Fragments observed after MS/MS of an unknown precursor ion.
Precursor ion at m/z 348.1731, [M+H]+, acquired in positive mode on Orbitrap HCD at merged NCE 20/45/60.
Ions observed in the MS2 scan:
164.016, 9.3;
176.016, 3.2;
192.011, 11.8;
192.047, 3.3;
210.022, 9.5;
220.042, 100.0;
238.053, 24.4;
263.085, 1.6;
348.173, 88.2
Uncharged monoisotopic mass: 347.1667
Peak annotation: 220.042 C11H10NO2S+; 192.047 C10H10NOS+; 192.011 C9H6NO2S+; 176.016 C9H6NOS+; 164.016 C8H6NOS+
What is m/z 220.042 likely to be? C11H10NO2S+
Write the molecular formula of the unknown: C18H25N3O2S
Identify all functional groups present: amide, tertiary amine, pyridine, piperazine, thiophene
SMILES: C1CN(C(=O)c2c(C)sc3ccn(CC)c(=O)c23)CCN1C(C)C
Identity: 5-ETHYL-2-METHYL-3-[4-(PROPAN-2-YL)PIPERAZINE-1-CARBONYL]-4H,5H-THIENO[3,2-C]PYRIDIN-4-ONE
